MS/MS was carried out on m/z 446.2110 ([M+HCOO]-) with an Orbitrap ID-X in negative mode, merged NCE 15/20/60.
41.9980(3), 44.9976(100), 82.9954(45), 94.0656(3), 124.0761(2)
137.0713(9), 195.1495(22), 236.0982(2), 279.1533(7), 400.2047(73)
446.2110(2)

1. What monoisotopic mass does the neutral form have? 401.2137
2. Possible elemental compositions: C17H31F4N3OS (+1.0 ppm), C24H32ClNO2 (+1.6 ppm), C22H31N3O2S (-2.2 ppm), C15H31N9S2 (-4.0 ppm), C18H34ClF2NO4 (-4.1 ppm); 39 CHNOPSFCl formulas within 5 ppm
3. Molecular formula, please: C22H31N3O2S
4. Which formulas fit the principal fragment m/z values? 400.2047 C22H30N3O2S-; 279.1533 C15H23N2OS-; 195.1495 C11H19N2O-; 137.0713 C7H9N2O-; 94.0656 C6H8N-; 82.9954 C4H3S-
5. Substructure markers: 41.9980 = cyanate
6. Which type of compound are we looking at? Organoheterocyclic compounds > Piperidines > N-acylpiperidines
7. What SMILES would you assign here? Cc1cc(C)c(C(=O)N2CCC(CC(=O)NC(c3cccs3)C(C)C)CC2)[nH]1
8. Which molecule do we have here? 2-[1-(3,5-DIMETHYL-1H-PYRROLE-2-CARBONYL)PIPERIDIN-4-YL]-N-[2-METHYL-1-(THIOPHEN-2-YL)PROPYL]ACETAMIDE
